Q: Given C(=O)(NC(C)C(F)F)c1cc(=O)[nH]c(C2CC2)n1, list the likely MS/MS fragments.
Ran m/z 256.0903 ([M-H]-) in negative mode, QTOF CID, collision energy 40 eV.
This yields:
- >30%: 135.056 [C7H7N2O-] 149.035 [C7H5N2O2-] 160.051 [C8H6N3O-] 216.078 [C11H10N3O2-]
- 5-30%: 66.034 121.040 [C6H5N2O-] 133.041 [C7H5N2O-] 175.052 [C9H7N2O2-] 188.047 [C9H6N3O2-]
- <5%: 67.031 93.045 [C5H5N2-] 161.072
Ion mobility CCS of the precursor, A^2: 159.9
